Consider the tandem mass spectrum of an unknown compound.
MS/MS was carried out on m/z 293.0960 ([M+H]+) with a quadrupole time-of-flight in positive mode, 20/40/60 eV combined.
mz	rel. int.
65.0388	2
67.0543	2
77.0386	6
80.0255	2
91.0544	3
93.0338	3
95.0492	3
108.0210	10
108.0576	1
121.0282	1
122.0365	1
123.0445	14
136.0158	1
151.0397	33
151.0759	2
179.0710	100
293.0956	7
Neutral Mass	292.0882
Precursor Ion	C14H17N2O3S+
Fragments	179.0710 C10H11O3+; 151.0397 C8H7O3+; 123.0445 C7H7O2+; 95.0492 C6H7O+; 77.0386 C6H5+
Diagnostic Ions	77.0386 = phenyl
Formula	C14H16N2O3S
Rdbe	8
Groups	amide; methoxy; benzene ring; thiazole
Smiles	CCOc1cc(C(=O)Nc2nc(C)cs2)ccc1OC
